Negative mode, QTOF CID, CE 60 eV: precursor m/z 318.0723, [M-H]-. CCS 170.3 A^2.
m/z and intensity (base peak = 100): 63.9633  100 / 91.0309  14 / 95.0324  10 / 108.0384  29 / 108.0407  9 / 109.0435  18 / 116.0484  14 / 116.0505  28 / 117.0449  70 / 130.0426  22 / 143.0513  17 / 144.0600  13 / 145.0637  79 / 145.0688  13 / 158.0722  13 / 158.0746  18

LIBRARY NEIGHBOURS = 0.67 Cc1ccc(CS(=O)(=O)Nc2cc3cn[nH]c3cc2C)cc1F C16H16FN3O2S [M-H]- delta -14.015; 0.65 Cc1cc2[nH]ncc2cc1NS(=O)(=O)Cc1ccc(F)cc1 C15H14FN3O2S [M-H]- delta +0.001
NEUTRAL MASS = 319.0791
CANDIDATE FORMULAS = C13H8F3N7 (+0.8 ppm), C9H22ClN3O3S2 (+1.5 ppm), C15H14FN3O2S (+1.6 ppm), C7H10F5N7O2 (-6.4 ppm); 66 CHNOPSFCl formulas within 10 ppm
FORMULA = C15H14FN3O2S
PRECURSOR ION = C15H13FN3O2S-
FRAGMENTS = 117.0449 C7H5N2-, 116.0505 C8H6N-, 108.0384 C7H5F-, 63.9633 O2S-
SMILES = Cc1cc2[nH]ncc2cc1NS(=O)(=O)Cc1cccc(F)c1
